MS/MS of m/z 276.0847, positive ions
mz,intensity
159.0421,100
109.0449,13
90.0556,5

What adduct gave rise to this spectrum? [M+H]+. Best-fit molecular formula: C12H12F3NO3. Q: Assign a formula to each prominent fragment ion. 159.0421 C8H6F3+; 109.0449 C7H6F+; 90.0556 C3H8NO2+. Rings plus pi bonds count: 6. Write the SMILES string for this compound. COC(=O)CNC(=O)Cc1ccc(C(F)(F)F)cc1. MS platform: Bruker timsTOF Pro 2. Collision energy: 40 eV. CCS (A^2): 159.4.
